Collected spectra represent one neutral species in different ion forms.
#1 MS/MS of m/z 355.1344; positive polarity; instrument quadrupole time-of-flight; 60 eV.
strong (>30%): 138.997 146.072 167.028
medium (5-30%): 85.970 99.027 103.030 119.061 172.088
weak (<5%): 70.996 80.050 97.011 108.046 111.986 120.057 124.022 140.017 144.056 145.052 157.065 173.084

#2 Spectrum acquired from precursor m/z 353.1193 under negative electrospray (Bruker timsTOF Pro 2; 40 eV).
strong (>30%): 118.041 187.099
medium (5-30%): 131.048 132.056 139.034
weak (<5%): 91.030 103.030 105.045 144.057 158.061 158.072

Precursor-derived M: 354.1271 from 355.1344 as [M+H]+, 354.1266 from 353.1193 as [M-H]-.
1. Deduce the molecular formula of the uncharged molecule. C17H18N6OS
2. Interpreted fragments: from the [M-H]- precursor, 187.099 C10H11N4-; 139.034 C6H7N2S-; 132.056 C7H6N3-; 118.041 C6H4N3-
3. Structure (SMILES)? N#Cc1ccc(N2CCN(C(=O)Nc3nc(C4CC4)cs3)CC2)nc1
